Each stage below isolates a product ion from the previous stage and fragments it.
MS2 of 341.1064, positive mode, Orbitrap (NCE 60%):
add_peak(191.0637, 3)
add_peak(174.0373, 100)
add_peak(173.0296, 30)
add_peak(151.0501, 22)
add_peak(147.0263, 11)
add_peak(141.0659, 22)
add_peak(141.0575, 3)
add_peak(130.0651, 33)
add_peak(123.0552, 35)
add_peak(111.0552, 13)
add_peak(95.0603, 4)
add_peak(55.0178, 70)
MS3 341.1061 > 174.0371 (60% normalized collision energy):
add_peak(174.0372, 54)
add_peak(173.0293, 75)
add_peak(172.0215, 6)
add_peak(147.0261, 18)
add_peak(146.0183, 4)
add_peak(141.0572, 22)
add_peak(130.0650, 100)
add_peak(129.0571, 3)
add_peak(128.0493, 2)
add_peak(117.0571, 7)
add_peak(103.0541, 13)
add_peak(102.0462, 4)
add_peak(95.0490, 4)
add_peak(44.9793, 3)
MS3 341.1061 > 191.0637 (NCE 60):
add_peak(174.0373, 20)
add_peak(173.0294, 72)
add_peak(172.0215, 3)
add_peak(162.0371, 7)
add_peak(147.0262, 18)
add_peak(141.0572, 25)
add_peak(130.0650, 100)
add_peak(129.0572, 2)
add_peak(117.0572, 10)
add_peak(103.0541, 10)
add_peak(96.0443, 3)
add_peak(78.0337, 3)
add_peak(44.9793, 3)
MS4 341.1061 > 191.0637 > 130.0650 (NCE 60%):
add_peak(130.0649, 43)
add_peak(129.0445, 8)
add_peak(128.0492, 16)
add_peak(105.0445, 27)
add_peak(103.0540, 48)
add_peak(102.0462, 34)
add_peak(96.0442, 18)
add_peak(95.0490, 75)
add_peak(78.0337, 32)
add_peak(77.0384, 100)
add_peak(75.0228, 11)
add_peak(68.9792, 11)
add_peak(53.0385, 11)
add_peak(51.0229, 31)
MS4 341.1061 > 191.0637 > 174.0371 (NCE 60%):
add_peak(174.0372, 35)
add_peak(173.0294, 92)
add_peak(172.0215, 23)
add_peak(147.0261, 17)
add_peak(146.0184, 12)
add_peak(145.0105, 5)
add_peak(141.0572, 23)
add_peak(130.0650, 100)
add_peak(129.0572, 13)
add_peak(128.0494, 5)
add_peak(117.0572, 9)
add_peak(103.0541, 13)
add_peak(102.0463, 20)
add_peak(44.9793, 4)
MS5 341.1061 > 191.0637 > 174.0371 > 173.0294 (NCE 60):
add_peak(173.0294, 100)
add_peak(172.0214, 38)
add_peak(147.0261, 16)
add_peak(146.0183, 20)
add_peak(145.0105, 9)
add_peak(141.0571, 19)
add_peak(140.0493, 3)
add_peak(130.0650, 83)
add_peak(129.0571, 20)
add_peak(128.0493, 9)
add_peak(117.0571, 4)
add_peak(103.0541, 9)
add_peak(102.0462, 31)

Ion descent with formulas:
C17H17N4O2S+ -(C7H9N3O2)-> C10H8NS+
C17H17N4O2S+ -(C7H6N2O2)-> C10H11N2S+ -(CH3NS)-> C9H8N+
C17H17N4O2S+ -(C7H6N2O2)-> C10H11N2S+ -(H3N)-> C10H8NS+ -(H)-> C10H7NS+
1. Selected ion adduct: [M+H]+
2. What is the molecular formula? C17H16N4O2S
3. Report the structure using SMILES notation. Cc1cc(=O)n(CC(=O)NCc2cccnc2-c2cccs2)cn1
